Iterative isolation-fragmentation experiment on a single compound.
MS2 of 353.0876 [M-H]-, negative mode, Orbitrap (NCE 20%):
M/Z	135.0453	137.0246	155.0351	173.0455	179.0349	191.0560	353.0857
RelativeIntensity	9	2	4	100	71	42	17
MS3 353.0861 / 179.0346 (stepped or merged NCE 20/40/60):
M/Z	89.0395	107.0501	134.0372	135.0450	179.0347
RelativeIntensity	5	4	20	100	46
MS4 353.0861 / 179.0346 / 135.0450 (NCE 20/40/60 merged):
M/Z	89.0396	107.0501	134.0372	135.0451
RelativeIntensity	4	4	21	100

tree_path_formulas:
C16H17O9-, minus C7H10O5 gives C9H7O4-, minus CO2 gives C8H7O2-
Formula: C16H18O9
Class: Alcohols and polyols
Np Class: Shikimates and Phenylpropanoids / Phenylpropanoids (C6-C3) / Cinnamic acids and derivatives
Smiles: O=C(C=Cc1ccc(O)c(O)c1)OC1C(O)CC(O)(C(=O)O)CC1O
Reported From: Prunus domestica, Morus alba and 24 more
